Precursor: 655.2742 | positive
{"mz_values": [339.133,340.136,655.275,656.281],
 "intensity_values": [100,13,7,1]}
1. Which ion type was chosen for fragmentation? [2M+Na]+
2. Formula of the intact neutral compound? C17H20N2O4
3. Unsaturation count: 9
4. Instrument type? Bruker timsTOF Pro 2
5. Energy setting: 20 eV
6. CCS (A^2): 255.8
